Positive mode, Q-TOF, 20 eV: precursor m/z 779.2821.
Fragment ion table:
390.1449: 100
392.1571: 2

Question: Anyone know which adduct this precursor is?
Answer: [2M+H]+
Question: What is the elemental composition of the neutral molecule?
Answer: C22H19N3O4
Question: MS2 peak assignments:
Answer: 390.1449 C22H20N3O4+
